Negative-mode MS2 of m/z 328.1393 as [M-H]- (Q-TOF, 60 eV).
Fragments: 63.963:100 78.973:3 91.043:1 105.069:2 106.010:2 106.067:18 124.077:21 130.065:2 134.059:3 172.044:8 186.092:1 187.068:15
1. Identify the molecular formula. C16H24FNO3S
2. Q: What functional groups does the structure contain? sulfonamide, benzene ring, aryl fluoride
3. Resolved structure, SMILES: Cc1ccc(CS(=O)(=O)NC2CC(C)(C)OC2(C)C)c(F)c1
